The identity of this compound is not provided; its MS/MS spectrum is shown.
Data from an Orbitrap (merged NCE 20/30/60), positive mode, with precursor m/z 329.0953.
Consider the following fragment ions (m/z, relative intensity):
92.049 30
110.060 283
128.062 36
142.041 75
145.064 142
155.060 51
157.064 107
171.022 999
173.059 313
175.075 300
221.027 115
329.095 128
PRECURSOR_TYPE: [M+H]+
Theoretical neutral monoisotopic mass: 328.0882
Proposed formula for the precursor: C17H17N2O3S+
Identify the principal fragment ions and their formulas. 221.027 C11H9O3S+, 171.022 C6H7N2O2S+, 157.064 C11H9O+, 145.064 C10H9O+, 128.062 C10H8+, 92.049 C6H6N+
Fragment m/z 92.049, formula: C6H6N+
Neutral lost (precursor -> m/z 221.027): C6H8N2
Give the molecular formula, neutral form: C17H16N2O3S
In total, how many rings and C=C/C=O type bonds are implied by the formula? 11
Detected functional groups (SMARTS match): methoxy, sulfonamide, benzene ring, pyridine
Name: 4-methoxy-N-[(pyridin-2-yl)methyl]naphthalene-1-sulfonamide
Can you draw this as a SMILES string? COc1ccc(S(=O)(=O)NCc2ccccn2)c2ccccc12
